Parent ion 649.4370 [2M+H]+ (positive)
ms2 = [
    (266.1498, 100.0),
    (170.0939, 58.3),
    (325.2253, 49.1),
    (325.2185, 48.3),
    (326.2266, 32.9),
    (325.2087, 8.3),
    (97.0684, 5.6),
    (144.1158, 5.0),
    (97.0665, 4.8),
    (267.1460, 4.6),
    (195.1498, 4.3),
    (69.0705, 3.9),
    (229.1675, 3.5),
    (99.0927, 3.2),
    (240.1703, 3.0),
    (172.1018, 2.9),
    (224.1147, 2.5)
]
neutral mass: 324.2161
formula: C16H28N4O3
fragments: 325.2253 C16H29N4O3+, 267.1460 C12H19N4O3+, 266.1498 C13H20N3O3+, 170.0939 C7H12N3O2+, 97.0665 C6H9O+
smiles: CCCNC(=O)NC(=O)CN1CCN(C(=O)C2CCCC2)CC1
instrument: Bruker timsTOF Pro 2
collision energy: 20/40/60 eV combined
ccs: 269.6
